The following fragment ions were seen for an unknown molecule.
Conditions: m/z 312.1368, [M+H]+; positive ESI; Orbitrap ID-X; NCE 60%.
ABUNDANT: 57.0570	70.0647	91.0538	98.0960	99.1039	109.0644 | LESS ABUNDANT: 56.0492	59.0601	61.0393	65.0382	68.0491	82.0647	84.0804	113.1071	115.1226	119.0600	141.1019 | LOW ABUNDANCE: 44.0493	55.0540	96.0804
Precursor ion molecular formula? C14H22N3O3S+. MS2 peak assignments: 141.1019 C7H13N2O+, 115.1226 C6H15N2+, 99.1039 C6H13N+, 98.0960 C6H12N+, 91.0538 C7H7+, 70.0647 C4H8N+, 68.0491 C4H6N+, 57.0570 C3H7N+. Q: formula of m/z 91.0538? C7H7+. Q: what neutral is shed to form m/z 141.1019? C7H9NO2S. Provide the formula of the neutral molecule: C14H21N3O3S. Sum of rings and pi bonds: 6. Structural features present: sulfonamide; urea; benzene ring. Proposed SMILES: Cc1ccc(S(=O)(=O)NC(=O)NN2CCCCCC2)cc1. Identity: tolazamide.
